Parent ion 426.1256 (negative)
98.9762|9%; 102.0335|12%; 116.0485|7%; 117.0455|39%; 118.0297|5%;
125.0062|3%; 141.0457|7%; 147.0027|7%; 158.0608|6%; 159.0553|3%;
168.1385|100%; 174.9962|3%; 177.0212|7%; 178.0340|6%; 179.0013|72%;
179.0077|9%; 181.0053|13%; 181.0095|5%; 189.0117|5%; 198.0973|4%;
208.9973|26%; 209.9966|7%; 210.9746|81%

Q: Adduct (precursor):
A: [M+HCOO]-
Q: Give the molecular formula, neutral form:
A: C18H24ClN3O2S
Q: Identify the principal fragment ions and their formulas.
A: 210.9746 C8H4ClN2OS-, 168.1385 C10H18NO-, 147.0027 C7H3N2S-, 117.0455 C7H5N2-, 102.0335 C7H4N-
Q: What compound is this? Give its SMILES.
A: CC1CCCC(NC(=O)CS(=O)Cc2cn3cc(Cl)ccc3n2)C1C
Q: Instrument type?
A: Bruker timsTOF Pro 2
Q: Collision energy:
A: 60 eV
Q: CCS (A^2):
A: 193.3
